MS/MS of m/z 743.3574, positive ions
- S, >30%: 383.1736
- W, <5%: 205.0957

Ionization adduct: [2M+Na]+. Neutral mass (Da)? 360.1838. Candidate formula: C23H24N2O2. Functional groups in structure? amide, lactam, benzene ring. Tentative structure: O=C(CN1CCCC1=O)NCC1CC2c3ccccc3C1c1ccccc12. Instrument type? Bruker timsTOF Pro 2. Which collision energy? 40 eV. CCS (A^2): 277.7.
